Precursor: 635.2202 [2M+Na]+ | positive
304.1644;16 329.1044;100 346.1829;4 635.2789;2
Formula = C14H18N4O2S
Rdbe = 8
Instrument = Bruker timsTOF Pro 2
Collision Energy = 20 eV
Ccs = 253.4
